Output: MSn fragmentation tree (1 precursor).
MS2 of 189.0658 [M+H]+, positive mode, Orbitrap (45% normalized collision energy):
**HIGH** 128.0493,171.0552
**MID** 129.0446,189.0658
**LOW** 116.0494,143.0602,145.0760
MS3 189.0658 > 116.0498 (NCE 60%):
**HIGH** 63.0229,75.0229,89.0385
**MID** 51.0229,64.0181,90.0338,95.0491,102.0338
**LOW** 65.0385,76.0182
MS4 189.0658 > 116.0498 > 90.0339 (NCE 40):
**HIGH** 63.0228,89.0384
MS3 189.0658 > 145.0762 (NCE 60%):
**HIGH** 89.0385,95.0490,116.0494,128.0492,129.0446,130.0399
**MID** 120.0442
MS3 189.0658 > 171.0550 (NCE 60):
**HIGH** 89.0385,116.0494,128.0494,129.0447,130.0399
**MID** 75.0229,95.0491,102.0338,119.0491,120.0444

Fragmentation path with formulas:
C10H9N2O2+ -(CO2)-> C9H9N2+
C10H9N2O2+ -(H2O)-> C10H7N2O+
formula	C10H8N2O2
smiles	Nc1c(C(=O)O)cnc2ccccc12
